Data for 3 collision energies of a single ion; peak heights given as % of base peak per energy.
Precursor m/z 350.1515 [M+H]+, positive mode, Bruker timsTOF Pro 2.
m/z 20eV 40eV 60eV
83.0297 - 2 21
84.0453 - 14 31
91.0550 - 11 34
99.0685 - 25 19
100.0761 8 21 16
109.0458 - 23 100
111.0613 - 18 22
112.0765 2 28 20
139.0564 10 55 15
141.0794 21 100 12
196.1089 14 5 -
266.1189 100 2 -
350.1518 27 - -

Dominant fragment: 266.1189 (C14H17FNO3+) at low energy, 109.0458 (C7H6F+) at high energy.
Question: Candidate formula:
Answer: C17H20FN3O4
Question: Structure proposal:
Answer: Cc1ccc(F)c(OCC(=O)N2CCOC(C)C2c2nc(C)no2)c1
